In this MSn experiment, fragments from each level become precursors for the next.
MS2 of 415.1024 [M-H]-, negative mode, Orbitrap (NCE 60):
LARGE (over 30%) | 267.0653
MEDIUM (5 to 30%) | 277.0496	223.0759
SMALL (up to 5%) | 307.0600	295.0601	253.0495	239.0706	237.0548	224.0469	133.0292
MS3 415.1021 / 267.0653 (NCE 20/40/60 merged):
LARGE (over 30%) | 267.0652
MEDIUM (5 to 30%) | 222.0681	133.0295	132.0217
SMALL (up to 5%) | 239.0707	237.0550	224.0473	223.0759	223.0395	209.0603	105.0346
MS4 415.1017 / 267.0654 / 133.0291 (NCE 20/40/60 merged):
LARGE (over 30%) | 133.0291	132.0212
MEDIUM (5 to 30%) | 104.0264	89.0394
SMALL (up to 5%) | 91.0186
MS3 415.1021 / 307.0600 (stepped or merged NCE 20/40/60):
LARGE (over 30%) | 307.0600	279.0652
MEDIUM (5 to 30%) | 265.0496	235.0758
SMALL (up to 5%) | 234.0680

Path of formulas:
C21H19O9-, minus C5H8O5 gives C16H11O4-, minus C8H6O2 gives C8H5O2-
C21H19O9-, minus C3H8O4 gives C18H11O5-
formula	C21H20O9
class	Isoflavonoids / Isoflavonoid C-glycosides
name	Puerarin
smiles	O=c1c(-c2ccc(O)cc2)coc2c(C3OC(CO)C(O)C(O)C3O)c(O)ccc12
